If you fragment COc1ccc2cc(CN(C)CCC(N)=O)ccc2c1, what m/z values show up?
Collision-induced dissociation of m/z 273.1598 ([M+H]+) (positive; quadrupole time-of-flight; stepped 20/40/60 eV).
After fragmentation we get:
{"ions": [[102.0462, 0.02], [127.0551, 0.03, "C10H7+"], [128.0624, 0.51, "C10H8+"], [141.0699, 0.02, "C11H9+"], [149.0700, 0.04], [156.0568, 0.09, "C11H8O+"], [171.0813, 1.00, "C12H11O+"]]}
CCS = 166.4
